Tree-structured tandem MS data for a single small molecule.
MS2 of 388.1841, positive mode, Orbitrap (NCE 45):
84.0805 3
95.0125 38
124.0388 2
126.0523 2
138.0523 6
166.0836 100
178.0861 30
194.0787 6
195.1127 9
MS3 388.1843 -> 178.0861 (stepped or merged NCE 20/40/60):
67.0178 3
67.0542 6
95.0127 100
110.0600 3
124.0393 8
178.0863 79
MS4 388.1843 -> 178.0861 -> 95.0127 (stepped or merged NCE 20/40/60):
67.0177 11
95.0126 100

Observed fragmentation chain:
C18H25F3N3O3+ -(C8H13F3N2O)-> C10H12NO2+ -(C5H9N)-> C5H3O2+
What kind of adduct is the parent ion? [M+H]+
Molecular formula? C18H24F3N3O3
Propose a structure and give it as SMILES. O=C(NC1CCN(C(=O)c2ccoc2)CC1)C1CCCN(CC(F)(F)F)C1
